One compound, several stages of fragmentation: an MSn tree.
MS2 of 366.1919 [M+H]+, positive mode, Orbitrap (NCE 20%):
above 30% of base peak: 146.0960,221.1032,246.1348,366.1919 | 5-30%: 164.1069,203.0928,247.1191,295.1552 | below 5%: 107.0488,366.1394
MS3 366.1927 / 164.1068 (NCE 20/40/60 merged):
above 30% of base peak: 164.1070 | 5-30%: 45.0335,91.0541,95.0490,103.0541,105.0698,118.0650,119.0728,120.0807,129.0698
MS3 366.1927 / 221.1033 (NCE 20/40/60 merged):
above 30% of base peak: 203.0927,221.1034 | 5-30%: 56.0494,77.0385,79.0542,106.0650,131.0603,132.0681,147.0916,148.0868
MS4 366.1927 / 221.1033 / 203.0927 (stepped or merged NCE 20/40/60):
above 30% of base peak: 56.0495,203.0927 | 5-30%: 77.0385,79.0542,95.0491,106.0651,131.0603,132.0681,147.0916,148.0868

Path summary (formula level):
C20H24N5O2+, minus C10H10N4O gives C10H14NO+
Formula: C20H23N5O2
Smiles: Cc1nn(C)c(C)c1-c1cc(C(=O)N2CCOC(c3ccccc3)C2)[nH]n1
